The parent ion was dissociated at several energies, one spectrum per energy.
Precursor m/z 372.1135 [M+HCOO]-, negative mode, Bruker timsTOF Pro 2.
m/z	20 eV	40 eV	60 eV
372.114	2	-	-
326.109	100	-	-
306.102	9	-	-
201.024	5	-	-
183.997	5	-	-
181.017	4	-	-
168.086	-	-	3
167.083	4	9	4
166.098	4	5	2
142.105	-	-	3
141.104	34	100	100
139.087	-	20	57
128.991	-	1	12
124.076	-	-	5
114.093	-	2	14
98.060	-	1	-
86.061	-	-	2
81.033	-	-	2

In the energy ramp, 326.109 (C15H18ClFN3O2-) starts as the base peak and 141.104 (C7H13N2O-) ends as it.
Fragments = 326.109 C15H18ClFN3O2-; 141.104 C7H13N2O-; 139.087 C7H11N2O-; 128.991 C6H3ClF-; 114.093 C6H12NO-
Formula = C15H19ClFN3O2
Smiles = N(Cc1ccc(Cl)cc1F)C(=O)NC1CCCC1C(=O)NC
